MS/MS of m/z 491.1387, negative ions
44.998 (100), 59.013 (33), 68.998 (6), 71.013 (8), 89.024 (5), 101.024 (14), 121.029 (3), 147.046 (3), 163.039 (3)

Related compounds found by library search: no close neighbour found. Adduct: [M+HCOO]-. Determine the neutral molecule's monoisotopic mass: 446.1424. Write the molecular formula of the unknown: C19H26O12. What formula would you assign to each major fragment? 163.039 C9H7O3-; 121.029 C7H5O2-; 101.024 C4H5O3-; 89.024 C3H5O3-; 71.013 C3H3O2-; 68.998 C3HO2-; 59.013 C2H3O2-; 44.998 CHO2-. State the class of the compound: Terpene glycosides. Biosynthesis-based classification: Terpenoids; Monoterpenoids. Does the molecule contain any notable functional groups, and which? ester; alcohol; methoxy; glycoside. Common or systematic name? Daphylloside. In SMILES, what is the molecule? C1=C(C(=O)OC)C2C(O)C=C(COC(C)=O)C2C(OC2OC(CO)C(O)C(O)C2O)O1. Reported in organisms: Galium mollugo, Oldenlandia herbacea, Galium macedonicum, Galium album and others. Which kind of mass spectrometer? Orbitrap ID-X. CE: NCE 60.
